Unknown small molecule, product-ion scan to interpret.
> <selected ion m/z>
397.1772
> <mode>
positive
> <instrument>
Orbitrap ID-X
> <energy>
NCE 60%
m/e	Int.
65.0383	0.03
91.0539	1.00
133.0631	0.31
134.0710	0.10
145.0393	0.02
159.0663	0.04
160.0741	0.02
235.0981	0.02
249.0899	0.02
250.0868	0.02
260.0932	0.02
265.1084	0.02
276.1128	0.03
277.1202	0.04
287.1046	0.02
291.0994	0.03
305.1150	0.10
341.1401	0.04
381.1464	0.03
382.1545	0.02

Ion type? [M+H]+. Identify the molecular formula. C23H20N6O. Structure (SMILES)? O(C)c1cccc2c(NCc3ccccc3)nc(-n3c(N)nc4ccccc43)nc12.
